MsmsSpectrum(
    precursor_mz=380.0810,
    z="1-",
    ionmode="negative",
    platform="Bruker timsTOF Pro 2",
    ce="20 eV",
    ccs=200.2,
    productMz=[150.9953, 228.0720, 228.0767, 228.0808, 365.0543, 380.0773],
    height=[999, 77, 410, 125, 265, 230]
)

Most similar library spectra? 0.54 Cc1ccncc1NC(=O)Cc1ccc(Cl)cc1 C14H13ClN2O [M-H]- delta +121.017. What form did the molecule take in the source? [M-H]-. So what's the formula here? C20H16ClN3O3. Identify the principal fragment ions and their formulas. 365.0543 C19H12ClN3O3-; 228.0767 C12H10N3O2-; 150.9953 C8H4ClO-. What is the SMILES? Cc1c(NC(=O)c2cc3cc(Cl)ccc3o2)c(=O)n(-c2ccccc2)n1C.
